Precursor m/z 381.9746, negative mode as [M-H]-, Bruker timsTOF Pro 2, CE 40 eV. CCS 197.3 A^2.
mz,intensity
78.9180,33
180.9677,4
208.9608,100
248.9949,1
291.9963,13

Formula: C15H14BrNO4S
Name: 3-(5-bromo-3-methyl-1-benzofuran-2-amido)thiolane-3-carboxylic acid
Smiles: Cc1c(C(=O)NC2(C(=O)O)CCSC2)oc2ccc(Br)cc12
